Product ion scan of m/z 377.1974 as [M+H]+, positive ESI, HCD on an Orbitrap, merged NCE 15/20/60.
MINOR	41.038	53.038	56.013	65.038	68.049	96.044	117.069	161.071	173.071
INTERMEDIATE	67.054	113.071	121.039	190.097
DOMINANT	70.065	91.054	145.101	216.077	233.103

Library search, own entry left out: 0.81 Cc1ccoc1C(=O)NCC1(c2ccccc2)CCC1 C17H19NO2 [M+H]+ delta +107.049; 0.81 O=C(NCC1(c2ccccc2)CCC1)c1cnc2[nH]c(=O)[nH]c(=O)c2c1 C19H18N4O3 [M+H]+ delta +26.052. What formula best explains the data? C22H24N4O2. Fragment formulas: 233.103 C11H13N4O2+; 216.077 C11H10N3O2+; 190.097 C10H12N3O+; 145.101 C11H13+; 113.071 C5H9N2O+; 91.054 C7H7+; 70.065 C4H8N+; 67.054 C5H7+. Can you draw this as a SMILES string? c1cccc(C(NC(=O)N2CCC(Oc3ccc(C#N)cn3)C2)C2CCC2)c1. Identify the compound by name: 3-[(5-cyanopyridin-2-yl)oxy]-N-[cyclobutyl(phenyl)methyl]pyrrolidine-1-carboxamide.
